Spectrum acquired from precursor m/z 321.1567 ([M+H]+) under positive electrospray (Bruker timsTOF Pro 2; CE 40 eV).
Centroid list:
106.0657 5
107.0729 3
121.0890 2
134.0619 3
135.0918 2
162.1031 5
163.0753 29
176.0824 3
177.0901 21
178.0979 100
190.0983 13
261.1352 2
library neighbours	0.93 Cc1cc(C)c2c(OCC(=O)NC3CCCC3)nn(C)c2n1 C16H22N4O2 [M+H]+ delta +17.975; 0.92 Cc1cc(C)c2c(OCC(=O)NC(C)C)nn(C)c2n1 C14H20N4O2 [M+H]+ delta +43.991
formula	C15H20N4O4
precursor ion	C15H21N4O4+
fragments	190.0983 C10H12N3O+; 178.0979 C9H12N3O+; 162.1031 C9H12N3+
smiles	COC(=O)C(C)NC(=O)COc1nn(C)c2nc(C)cc(C)c12
